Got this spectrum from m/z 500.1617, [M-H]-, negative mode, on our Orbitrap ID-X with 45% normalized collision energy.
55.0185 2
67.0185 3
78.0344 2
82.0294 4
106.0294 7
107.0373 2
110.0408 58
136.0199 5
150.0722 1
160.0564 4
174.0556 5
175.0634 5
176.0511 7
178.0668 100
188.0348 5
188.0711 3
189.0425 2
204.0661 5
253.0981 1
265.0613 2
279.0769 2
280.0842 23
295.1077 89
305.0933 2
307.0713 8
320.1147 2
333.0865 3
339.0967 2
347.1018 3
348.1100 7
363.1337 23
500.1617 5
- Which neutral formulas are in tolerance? C28H24FN3O5 (-2.0 ppm), C21H29F6N3S2 (-3.5 ppm), C29H28FN3S2 (-3.8 ppm); 180 CHNOPSFCl formulas within 5 ppm
- Which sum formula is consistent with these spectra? C28H24FN3O5
- What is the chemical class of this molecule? Ethers
- SMILES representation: O=C(Nc1ccc(Oc2ccnc3cc(OC)c(OC)cc23)cc1)C1(C(=O)Nc2ccc(F)cc2)CC1
- Compound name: Cabozantinib
